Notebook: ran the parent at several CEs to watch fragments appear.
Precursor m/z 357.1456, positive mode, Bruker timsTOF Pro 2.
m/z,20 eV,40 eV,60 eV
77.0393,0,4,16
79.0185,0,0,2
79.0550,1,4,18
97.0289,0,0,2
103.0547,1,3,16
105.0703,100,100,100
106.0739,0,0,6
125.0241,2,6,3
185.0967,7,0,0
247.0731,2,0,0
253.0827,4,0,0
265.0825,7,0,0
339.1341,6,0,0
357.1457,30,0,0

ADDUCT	[M+H]+
FRAGMENTS	105.0703 C8H9+, 103.0547 C8H7+, 79.0550 C6H7+, 77.0393 C6H5+
FORMULA	C19H20N2O5
SMILES	Cc1ccc(CN2CC(C(=O)NCc3ccc(C(=O)O)o3)CC2=O)cc1
